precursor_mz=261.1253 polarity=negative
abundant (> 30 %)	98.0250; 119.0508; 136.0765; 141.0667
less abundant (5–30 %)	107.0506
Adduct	[M-H]-
Formula	C14H18N2O3
Precursor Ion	C14H17N2O3-
Fragments	141.0667 C6H9N2O2-, 136.0765 C8H10NO-, 119.0508 C8H7O-, 107.0506 C7H7O-, 98.0250 C4H4NO2-
Smiles	CN1CC(C(=O)NCCc2ccccc2O)CC1=O
Instrument	Bruker timsTOF Pro 2
Collision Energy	40 eV
Ccs	170.3
